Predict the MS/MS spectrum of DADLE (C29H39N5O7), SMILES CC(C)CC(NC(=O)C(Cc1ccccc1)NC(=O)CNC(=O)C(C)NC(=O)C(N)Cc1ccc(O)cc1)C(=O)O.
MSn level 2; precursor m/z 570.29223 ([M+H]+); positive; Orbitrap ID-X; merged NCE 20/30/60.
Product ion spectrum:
136.07560 (int. 999)
120.08064 (int. 982)
177.10238 (int. 412)
292.13011 (int. 293)
235.10814 (int. 291)
207.11310 (int. 277)
205.09737 (int. 249)
279.17104 (int. 141)
411.20398 (int. 129)
336.19277 (int. 100)
91.05400 (int. 91)
86.09621 (int. 73)
119.04892 (int. 69)
132.10176 (int. 59)
276.13484 (int. 47)
439.19913 (int. 40)
162.09156 (int. 37)
103.05403 (int. 31)
570.29486 (int. 31)
337.15505 (int. 22)
